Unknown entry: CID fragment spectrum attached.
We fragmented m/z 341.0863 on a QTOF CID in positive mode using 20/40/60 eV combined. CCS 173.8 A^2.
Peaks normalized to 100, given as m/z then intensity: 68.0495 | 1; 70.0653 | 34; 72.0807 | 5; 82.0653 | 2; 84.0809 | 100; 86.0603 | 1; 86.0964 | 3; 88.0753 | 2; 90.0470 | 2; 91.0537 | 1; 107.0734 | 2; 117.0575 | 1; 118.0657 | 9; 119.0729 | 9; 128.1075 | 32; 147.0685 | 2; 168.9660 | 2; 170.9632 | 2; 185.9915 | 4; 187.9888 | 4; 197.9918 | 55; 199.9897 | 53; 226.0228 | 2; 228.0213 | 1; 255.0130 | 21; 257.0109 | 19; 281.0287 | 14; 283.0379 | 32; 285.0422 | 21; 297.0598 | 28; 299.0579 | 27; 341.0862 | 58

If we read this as [M+H]+, the neutral should be 341.0863 - 1.0073 = 340.0790 Da.
Elemental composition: C15H21BrN2O2, +1.1 ppm, RDBE 6.
Observed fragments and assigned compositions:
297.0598 C13H18BrN2O+, loss of C2H4O
281.0287 C12H14BrN2O+, loss of C3H8O
255.0130 C10H12BrN2O+, loss of C5H10O
197.9918 C8H9BrN+, loss of C7H13NO2
128.1075 C7H14NO+, loss of C8H8BrNO
119.0729 C8H9N+, loss of C7H13BrNO2
118.0657 C8H8N+, loss of C7H14BrNO2
84.0809 C5H10N+, loss of C10H12BrNO2
70.0653 C4H8N+, loss of C11H14BrNO2
Substructures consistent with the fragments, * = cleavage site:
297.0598 *CN(CC(=O)Nc1ccc(Br)cc1C)C1CC1
281.0287 *N(CC(=O)Nc1ccc(Br)cc1C)C1CC1
255.0130 *CN(*)CC(=O)Nc1ccc(Br)cc1C
128.1075 *CN(CCCO)C1CC1
Formula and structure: C15H21BrN2O2; Cc1cc(Br)ccc1NC(=O)CN(CCCO)C1CC1
